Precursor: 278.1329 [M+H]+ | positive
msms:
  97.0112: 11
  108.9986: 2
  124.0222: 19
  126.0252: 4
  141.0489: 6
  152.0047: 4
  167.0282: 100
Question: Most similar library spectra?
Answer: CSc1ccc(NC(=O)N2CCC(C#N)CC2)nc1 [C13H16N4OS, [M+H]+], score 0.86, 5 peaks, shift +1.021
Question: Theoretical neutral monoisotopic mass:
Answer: 277.1249
Question: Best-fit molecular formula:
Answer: C14H19N3OS
Question: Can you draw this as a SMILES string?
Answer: CSc1ccc(NC(=O)N2CC3C(C2)C3(C)C)nc1
Question: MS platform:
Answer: Bruker timsTOF Pro 2
Question: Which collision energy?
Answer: 40 eV
Question: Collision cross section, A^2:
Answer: 168.0
